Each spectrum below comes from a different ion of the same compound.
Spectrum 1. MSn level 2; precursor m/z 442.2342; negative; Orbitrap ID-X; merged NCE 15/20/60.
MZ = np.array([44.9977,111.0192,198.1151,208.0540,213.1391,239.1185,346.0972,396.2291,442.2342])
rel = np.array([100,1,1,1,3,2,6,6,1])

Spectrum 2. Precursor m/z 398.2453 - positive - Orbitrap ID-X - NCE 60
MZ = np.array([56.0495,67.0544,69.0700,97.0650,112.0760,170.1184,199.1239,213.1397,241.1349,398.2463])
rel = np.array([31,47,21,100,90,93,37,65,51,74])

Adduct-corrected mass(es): 397.2360 from 442.2342 as [M+HCOO]-, 397.2380 from 398.2453 as [M+H]+.
What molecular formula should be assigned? C23H31N3O3. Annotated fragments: from the [M+H]+ precursor, 241.1349 C15H17N2O+; 213.1397 C14H17N2+; 170.1184 C9H16NO2+; 112.0760 C6H10NO+; 97.0650 C6H9O+. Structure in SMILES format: O=C(Cn1c(C2CCCCC2)nc2ccccc21)N1CCOC2(CCOCC2)C1.
